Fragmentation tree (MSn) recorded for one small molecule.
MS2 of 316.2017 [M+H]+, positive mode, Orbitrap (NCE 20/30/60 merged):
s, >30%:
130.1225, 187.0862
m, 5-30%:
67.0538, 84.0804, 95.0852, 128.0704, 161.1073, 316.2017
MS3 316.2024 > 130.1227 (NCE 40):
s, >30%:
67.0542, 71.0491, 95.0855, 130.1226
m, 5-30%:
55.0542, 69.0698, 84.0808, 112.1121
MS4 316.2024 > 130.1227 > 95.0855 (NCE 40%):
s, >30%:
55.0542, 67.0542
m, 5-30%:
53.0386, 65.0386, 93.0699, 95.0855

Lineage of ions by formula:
C18H26N3O2+ -(C11H10N2O)-> C7H16NO+ -(H5NO)-> C7H11+
1. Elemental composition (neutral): C18H25N3O2
2. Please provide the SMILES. CCn1cc(NC(=O)N2CCCCC2CCO)c2ccccc21
